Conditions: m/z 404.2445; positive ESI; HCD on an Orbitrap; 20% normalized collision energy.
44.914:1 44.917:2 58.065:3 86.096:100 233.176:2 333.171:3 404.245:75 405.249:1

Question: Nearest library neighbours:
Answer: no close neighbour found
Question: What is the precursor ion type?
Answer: [M+H]+
Question: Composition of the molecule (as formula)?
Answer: C24H29N5O
Question: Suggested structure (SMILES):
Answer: Cc1nc2cc(NC(=O)CCc3c[nH]c4ccccc34)ccc2n1CCCN(C)C
